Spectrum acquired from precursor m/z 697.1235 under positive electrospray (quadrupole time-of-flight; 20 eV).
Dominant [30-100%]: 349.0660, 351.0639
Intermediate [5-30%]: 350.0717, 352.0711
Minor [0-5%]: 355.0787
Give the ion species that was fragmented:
[2M+H]+
Exact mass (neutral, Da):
348.0586
MolecularFormula:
C15H17BrN4O
Key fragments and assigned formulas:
349.0660 C15H18BrN4O+
How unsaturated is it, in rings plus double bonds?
9
